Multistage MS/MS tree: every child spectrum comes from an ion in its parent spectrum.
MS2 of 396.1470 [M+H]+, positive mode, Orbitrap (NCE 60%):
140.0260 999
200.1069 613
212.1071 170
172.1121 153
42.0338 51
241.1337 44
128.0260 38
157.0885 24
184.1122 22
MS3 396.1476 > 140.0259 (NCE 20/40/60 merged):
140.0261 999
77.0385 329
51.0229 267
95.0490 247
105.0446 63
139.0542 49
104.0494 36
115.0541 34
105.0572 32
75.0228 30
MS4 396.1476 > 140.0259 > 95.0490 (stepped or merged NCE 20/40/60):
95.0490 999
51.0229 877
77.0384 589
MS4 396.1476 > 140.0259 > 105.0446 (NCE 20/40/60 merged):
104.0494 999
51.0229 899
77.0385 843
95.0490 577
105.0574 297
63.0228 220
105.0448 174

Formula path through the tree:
C22H23ClN3O2+ -(C15H16N2O2)-> C7H7ClN+
1. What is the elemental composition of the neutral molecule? C22H22ClN3O2
2. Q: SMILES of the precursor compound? c1(C)ccc2c(c1)c(=O)c1c(n2C)CCN(CC(=O)Nc2ccccc2Cl)C1
3. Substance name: N-(2-CHLOROPHENYL)-2-{5,8-DIMETHYL-10-OXO-1H,2H,3H,4H,5H,10H-BENZO[B]1,6-NAPHTHYRIDIN-2-YL}ACETAMIDE
